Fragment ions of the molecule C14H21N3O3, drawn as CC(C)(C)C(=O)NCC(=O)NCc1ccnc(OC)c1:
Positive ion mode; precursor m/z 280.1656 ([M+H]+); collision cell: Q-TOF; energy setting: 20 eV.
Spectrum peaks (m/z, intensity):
>30% at m/z 139.087 [C7H11N2O+]; 280.167 [C14H22N3O3+]; 196.109 [C9H14N3O2+].
5-30% at m/z 142.087 [C7H12NO2+]; 114.092 [C6H12NO+].
<5% at m/z 262.157 [C14H20N3O2+]; 206.093 [C10H12N3O2+].
